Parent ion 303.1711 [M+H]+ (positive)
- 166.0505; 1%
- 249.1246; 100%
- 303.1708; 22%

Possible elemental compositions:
C10H22N8OS (+0.3 ppm), C14H23FN2O4 (-1.2 ppm), C17H22N2O3 (+2.6 ppm), C14H26ClF3O (+4.6 ppm); 21 CHNOPSFCl formulas within 10 ppm
Q: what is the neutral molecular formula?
C17H22N2O3
Main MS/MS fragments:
249.1246 C13H17N2O3+
Putative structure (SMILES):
O=C(c1ccnc(OC2CCC2)c1)N1CCOC(C2CC2)C1
Which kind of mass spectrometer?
Bruker timsTOF Pro 2
Collision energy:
20 eV
Collision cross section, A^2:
180.0
